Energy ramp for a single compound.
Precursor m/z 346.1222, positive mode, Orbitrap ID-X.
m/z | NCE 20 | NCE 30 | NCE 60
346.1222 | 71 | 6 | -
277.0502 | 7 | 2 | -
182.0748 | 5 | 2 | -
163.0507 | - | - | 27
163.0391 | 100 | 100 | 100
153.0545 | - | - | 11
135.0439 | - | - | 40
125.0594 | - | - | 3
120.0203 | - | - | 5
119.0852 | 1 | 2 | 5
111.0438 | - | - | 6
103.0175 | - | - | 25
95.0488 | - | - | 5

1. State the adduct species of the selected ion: [M+H]+
2. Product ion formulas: 163.0391 C9H7O3+, 135.0439 C8H7O2+, 103.0175 C7H3O+
3. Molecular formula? C17H19N3O3S
4. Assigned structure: COC(=O)c1ccc(C(=O)N2CCC(c3nnc(C)s3)CC2)cc1
